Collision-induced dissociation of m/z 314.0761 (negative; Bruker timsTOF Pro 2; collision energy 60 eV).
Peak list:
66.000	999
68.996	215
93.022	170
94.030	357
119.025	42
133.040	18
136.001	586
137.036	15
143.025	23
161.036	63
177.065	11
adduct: [M-H]-
formula: C13H12F3N3O3
smiles: CC(C)(NC(=O)c1cncc(O)c1)c1cc(C(F)(F)F)on1
name: 5-hydroxy-N-{2-[5-(trifluoromethyl)-1,2-oxazol-3-yl]propan-2-yl}pyridine-3-carboxamide
